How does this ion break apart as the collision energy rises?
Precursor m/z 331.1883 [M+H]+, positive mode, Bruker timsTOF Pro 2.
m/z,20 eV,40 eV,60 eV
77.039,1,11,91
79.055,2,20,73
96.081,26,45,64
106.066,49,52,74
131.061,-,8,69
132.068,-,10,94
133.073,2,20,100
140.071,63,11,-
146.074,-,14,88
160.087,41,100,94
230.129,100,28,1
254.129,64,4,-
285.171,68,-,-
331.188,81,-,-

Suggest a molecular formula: C16H22N6O2. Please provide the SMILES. CNC(=O)CC1(O)CCCN(c2nnnn2-c2ccc(C)cc2)C1.
